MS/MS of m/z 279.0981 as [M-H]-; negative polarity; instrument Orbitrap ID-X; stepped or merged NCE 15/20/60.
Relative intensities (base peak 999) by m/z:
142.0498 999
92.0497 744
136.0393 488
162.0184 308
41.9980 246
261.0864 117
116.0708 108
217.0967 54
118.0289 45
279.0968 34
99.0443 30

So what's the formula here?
C13H16N2O5
Suggested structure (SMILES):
CC(C)C(NC(=O)Nc1ccccc1C(=O)O)C(=O)O
